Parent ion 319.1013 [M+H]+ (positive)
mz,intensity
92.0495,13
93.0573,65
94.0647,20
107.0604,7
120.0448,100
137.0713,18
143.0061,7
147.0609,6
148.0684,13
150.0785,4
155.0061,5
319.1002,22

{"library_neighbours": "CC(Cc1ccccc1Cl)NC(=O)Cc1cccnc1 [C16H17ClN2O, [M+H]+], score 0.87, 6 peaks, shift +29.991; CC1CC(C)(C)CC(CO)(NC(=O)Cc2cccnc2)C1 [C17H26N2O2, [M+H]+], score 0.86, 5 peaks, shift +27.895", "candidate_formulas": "C17H16ClFN2O (+1.6 ppm), C12H21F3O2S2 (+1.6 ppm), C13H18O9 (-3.3 ppm), C7H20Cl2N8S (+9.9 ppm); 65 CHNOPSFCl formulas within 10 ppm", "formula": "C17H16ClFN2O", "fragments": "120.0448 C7H6NO+; 94.0647 C6H8N+; 93.0573 C6H7N+", "groups": "amide; benzene ring; pyridine; aryl fluoride; aryl chloride", "smiles": "O=C(Cc1cccnc1)NCC1(c2ccc(F)cc2Cl)CC1", "instrument": "Bruker timsTOF Pro 2", "collision_energy": "40 eV", "ccs": "169.2"}
